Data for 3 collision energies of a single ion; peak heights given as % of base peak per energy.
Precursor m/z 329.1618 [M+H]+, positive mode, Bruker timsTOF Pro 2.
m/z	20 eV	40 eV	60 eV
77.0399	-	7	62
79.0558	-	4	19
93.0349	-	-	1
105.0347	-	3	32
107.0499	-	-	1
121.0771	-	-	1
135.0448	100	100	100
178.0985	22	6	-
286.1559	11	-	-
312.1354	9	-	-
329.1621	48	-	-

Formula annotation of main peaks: 286.1559 C16H20N3O2+; 178.0985 C9H12N3O+; 135.0448 C8H7O2+; 105.0347 C7H5O+; 79.0558 C6H7+; 77.0399 C6H5+. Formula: C17H20N4O3. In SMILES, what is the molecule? NC(=O)c1cnn2c1CCC(CNCc1cccc3c1OCO3)C2.
